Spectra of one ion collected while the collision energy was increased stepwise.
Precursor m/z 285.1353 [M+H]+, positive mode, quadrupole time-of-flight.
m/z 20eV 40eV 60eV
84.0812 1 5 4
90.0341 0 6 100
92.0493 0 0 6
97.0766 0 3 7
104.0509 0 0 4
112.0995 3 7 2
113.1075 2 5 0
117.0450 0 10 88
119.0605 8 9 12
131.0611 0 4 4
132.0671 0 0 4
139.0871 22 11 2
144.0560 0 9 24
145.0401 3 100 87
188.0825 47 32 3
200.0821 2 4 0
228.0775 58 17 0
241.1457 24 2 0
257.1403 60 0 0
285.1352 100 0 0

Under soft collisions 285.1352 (C15H17N4O2+) leads; under hard collisions 90.0341 (C6H4N+) leads.
- Assign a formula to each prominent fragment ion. 257.1403 C14H17N4O+; 241.1457 C14H17N4+; 228.0775 C12H10N3O2+; 188.0825 C10H10N3O+; 145.0401 C8H5N2O+; 144.0560 C8H6N3+; 139.0871 C7H11N2O+; 119.0605 C7H7N2+
- Suggest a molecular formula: C15H16N4O2
- Tentative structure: O=C(c1nc2ccccc2[nH]1)N1CCN(C2CC2)C(=O)C1
